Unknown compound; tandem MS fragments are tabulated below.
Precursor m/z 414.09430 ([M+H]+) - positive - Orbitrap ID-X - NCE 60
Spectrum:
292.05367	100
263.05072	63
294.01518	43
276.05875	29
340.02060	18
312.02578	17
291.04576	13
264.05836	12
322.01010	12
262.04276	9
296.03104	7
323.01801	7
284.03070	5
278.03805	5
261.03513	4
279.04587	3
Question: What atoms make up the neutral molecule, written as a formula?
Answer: C20H19N3O3S2
Question: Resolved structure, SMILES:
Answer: Oc1cc2nccc(Nc3ccc4scnc4c3)c2cc1S(=O)(=O)C(C)(C)C
